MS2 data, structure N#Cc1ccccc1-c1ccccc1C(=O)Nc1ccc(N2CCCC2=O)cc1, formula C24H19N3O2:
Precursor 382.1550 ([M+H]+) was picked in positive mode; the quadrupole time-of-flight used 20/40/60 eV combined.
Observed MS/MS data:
s (> 30 %): 178.066, 206.061
m (5–30 %): 151.055, 177.058, 382.155
